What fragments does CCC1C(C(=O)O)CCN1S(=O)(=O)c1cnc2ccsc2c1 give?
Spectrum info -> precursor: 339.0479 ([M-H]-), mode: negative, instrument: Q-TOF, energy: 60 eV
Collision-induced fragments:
big peaks, over 30%: 134.0065
mid-size peaks, 5 to 30%: 197.9692, 149.0179
